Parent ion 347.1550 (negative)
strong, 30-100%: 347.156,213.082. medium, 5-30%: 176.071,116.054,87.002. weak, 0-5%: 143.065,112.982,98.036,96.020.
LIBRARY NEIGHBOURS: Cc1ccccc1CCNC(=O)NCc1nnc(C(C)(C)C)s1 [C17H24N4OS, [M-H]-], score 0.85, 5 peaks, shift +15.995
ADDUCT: [M-H]-
NEUTRAL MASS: 348.1620
FORMULA: C17H24N4O2S
SMILES: CC(C)(C)c1nnc(CNC(=O)NC(CO)Cc2ccccc2)s1
INSTRUMENT: Bruker timsTOF Pro 2
COLLISION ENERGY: 20/40/60 eV combined
CCS: 184.3
